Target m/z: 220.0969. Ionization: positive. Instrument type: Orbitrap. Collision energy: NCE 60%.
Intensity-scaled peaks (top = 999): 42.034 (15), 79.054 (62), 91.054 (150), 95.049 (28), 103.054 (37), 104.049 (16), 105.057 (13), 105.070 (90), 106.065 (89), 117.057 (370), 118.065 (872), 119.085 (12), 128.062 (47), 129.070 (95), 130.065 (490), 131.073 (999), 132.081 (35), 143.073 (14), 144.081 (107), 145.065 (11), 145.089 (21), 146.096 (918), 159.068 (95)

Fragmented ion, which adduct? [M+H]+. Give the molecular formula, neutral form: C12H13NO3. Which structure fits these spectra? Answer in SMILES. c1ccc2c(c1)CCCC(=O)N2CC(=O)O.
